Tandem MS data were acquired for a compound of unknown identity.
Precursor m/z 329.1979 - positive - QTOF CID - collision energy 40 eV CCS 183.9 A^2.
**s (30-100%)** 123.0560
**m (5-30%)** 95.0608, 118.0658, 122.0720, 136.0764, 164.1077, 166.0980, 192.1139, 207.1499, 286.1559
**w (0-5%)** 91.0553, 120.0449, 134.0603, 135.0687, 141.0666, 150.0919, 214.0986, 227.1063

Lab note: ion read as [M+H]+, so M = 329.1979 - 1.0073 = 328.1906 Da.
formula_candidates=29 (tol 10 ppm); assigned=C18H24N4O2; error=+2.1 ppm; rdbe=9
Fragment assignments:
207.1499 C12H19N2O+, loss of C6H6N2O
192.1139 C10H14N3O+, loss of C8H11NO
166.0980 C8H12N3O+, loss of C10H13NO
164.1077 C10H14NO+, loss of C8H11N3O
136.0764 C8H10NO+, loss of C10H15N3O
123.0560 C6H7N2O+, loss of C12H18N2O
122.0720 C6H8N3+, loss of C12H17NO2
Proposed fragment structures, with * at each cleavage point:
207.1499 *N1CCN(c2ccccc2OCC)CC1
192.1139 *CCN(CC*)C(=O)c1c[nH]c(CC)n1
136.0764 *N(*)c1ccccc1OCC
123.0560 *C(=O)c1c[nH]c(CC)n1
Hence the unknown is CCOc1ccccc1N1CCN(C(=O)c2c[nH]c(CC)n2)CC1, corresponding to C18H24N4O2.
